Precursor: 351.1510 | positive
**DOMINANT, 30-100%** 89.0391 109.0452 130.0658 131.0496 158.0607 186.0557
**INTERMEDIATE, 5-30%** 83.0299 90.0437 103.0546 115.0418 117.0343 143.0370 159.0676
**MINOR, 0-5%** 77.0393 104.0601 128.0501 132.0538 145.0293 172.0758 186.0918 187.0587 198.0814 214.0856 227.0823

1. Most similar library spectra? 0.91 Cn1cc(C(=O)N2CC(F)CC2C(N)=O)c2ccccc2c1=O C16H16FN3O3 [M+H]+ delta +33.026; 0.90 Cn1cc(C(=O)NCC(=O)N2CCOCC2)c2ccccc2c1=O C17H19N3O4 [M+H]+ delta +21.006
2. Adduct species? [M+H]+
3. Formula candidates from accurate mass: C21H19FN2O2 (+1.9 ppm), C15H27ClF4S (-6.0 ppm), C19H18F4N2 (+8.9 ppm), C18H20F6 (-9.1 ppm); 73 CHNOPSFCl formulas within 10 ppm
4. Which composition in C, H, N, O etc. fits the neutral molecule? C21H19FN2O2
5. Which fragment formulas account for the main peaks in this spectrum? 186.0557 C11H8NO2+; 143.0370 C9H5NO+; 115.0418 C8H5N+; 109.0452 C7H6F+; 89.0391 C7H5+
6. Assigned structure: Cn1cc(C(=O)N(Cc2cccc(F)c2)C2CC2)c2ccccc2c1=O
7. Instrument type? Bruker timsTOF Pro 2
8. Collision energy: 60 eV
9. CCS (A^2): 181.3
